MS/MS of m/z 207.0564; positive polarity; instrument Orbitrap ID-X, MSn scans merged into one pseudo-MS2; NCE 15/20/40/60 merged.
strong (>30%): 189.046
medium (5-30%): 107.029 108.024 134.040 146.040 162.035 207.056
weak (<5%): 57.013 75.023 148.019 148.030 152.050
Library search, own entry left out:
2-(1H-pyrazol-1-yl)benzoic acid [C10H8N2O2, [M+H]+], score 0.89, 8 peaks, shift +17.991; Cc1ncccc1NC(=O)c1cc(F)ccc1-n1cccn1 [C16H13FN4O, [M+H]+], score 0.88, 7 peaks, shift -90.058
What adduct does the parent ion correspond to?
[M+H]+
Exact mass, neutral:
206.0492
Elemental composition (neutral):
C10H7FN2O2
Any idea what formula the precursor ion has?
C10H8FN2O2+
Annotate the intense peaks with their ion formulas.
189.046 C10H6FN2O+; 146.040 C9H5FN+; 107.029 C7H4F+; 75.023 C6H3+
Which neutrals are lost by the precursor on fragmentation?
H2O (water) to 189.046
Q: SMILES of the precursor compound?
O=C(O)c1cc(F)ccc1-n1cccn1
What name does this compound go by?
5-FLUORO-2-(1H-PYRAZOL-1-YL)BENZOIC ACID
